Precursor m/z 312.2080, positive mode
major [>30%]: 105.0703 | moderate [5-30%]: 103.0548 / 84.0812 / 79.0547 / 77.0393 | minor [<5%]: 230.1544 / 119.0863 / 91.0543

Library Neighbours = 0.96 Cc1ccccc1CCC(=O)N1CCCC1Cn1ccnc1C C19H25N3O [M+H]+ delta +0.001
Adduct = [M+H]+
Neutral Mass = 311.1998
Formula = C19H25N3O
Smiles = C(=O)(CCc1ccc(C)cc1)N1CCCC1Cn1ccnc1C
Instrument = Bruker timsTOF Pro 2
Collision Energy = 60 eV
Ccs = 167.7
